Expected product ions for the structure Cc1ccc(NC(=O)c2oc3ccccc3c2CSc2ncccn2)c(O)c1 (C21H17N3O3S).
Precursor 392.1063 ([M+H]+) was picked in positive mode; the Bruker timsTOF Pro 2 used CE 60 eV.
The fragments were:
|| m/z || Intensität (%) || Zuordnung ||
|| 131.049 || 100 || C9H7O+ ||
|| 106.065 || 94 || C7H8N+ ||
|| 235.075 || 53 || C16H11O2+ ||
|| 236.069 || 44 || C15H10NO2+ ||
|| 103.054 || 39 || C8H7+ ||
|| 77.039 || 38 || C6H5+ ||
|| 234.091 || 37 || C16H12NO+ ||
|| 159.044 || 35 || C10H7O2+ ||
